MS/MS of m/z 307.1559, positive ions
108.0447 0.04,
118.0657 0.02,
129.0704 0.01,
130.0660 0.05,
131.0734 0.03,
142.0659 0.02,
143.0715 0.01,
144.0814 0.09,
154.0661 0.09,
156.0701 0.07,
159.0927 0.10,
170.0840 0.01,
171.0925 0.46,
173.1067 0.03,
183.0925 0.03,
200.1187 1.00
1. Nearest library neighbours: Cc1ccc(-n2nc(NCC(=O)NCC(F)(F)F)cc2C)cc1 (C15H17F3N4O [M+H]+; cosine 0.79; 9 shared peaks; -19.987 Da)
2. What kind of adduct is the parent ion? [M+H]+
3. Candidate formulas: C18H18N4O (+1.8 ppm), C10H22F4N4S (-4.9 ppm), C15H22N4OS (-9.2 ppm); 28 CHNOPSFCl formulas within 10 ppm
4. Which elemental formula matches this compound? C18H18N4O
5. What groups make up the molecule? amide; benzene ring; pyrazole
6. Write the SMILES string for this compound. Cc1cc[nH]c1C(=O)N1CCc2c(cnn2-c2ccccc2)C1
7. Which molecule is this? 3-methyl-2-{1-phenyl-1H,4H,5H,6H,7H-pyrazolo[4,3-c]pyridine-5-carbonyl}-1H-pyrrole
8. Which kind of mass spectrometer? Bruker timsTOF Pro 2
9. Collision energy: 40 eV
10. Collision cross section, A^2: 176.4
